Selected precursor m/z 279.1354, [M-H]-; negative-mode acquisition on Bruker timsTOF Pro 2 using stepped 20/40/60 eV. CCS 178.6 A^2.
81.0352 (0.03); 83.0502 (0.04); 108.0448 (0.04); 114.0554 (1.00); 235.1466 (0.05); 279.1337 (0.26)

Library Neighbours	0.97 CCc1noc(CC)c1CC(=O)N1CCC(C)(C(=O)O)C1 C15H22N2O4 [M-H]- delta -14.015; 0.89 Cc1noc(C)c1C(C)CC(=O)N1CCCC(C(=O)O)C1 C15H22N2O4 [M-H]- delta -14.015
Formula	C14H20N2O4
Fragments	114.0554 C5H8NO2-; 108.0448 C6H6NO-; 83.0502 C5H7O-
Rdbe	6
Smiles	CCc1noc(CC)c1CC(=O)N1CCC(C(=O)O)C1
Name	1-[2-(3,5-diethyl-1,2-oxazol-4-yl)acetyl]pyrrolidine-3-carboxylic acid
